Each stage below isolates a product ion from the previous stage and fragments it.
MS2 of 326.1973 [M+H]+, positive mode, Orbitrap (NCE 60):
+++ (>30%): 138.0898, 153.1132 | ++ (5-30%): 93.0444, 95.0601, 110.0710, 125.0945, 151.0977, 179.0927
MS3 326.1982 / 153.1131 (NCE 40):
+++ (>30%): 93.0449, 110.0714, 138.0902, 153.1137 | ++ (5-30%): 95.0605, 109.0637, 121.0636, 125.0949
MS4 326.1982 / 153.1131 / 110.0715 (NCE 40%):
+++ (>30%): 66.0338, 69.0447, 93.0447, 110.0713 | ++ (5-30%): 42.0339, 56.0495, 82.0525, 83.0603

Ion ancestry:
C18H24N5O+, minus C11H11NO gives C7H13N4+, minus C2H5N gives C5H8N3+
Formula	C18H23N5O
Smiles	Cc1cc(NC(=O)NC2Cc3ccccc3C2C)c(N(C)C)nn1
